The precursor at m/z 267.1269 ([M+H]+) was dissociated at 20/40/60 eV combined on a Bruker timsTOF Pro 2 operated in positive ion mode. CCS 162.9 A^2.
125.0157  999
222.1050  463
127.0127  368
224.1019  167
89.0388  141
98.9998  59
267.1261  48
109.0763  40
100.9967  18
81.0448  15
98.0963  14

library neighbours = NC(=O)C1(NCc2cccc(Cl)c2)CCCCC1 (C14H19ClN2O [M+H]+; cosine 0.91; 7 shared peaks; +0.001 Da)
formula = C14H19ClN2O
precursor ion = C14H20ClN2O+
smiles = C(NC1(C(N)=O)CCCCC1)c1ccc(Cl)cc1
